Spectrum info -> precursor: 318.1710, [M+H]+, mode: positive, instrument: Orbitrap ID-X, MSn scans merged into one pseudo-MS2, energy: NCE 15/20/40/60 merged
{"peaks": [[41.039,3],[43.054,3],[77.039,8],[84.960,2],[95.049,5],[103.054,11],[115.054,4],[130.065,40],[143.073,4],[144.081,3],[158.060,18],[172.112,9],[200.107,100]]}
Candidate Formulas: C13H26F3NO2S (+0.3 ppm), C11H20F5N5 (-0.5 ppm), C19H19N5 (-1.0 ppm), C16H28FNS2 (-3.1 ppm), C18H23NO4 (+3.2 ppm); 14 CHNOPSFCl formulas within 5 ppm
Formula: C18H23NO4
Precursor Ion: C18H24NO4+
Rdbe: 8
Class: Indoles and derivatives
Smiles: CCCN1C(=O)C(O)(C2COC(C)(C)CC2=O)c2ccccc21
